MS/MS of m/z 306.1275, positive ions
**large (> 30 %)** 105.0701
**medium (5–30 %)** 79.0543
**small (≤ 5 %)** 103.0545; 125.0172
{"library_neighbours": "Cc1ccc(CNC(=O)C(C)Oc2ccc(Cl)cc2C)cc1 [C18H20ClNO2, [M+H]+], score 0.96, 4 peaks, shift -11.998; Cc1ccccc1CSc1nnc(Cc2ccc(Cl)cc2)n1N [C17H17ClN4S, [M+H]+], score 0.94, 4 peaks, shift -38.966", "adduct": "[M+H]+", "neutral_mass": "305.1198", "formula": "C15H19N3O2S", "smiles": "C(O)c1cnc(SCc2ccccc2C)n1CC(=O)NC", "instrument": "Orbitrap ID-X", "collision_energy": "NCE 60%"}
